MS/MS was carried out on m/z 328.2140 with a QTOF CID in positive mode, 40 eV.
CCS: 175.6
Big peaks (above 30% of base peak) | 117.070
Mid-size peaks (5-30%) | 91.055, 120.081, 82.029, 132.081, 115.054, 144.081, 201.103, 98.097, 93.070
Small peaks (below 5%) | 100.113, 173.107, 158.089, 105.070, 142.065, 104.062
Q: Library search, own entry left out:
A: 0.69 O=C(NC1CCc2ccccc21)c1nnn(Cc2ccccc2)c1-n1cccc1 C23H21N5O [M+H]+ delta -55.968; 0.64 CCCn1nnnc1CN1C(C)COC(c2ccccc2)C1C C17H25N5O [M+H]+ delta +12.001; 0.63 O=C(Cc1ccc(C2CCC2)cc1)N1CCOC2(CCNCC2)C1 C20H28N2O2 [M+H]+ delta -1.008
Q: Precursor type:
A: [M+H]+
Q: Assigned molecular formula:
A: C18H25N5O
Q: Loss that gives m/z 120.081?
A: C10H16N4O
Q: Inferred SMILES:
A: c1cc(CN2CCC(C)CC2)ccc1CNC(=O)c1cnnn1C
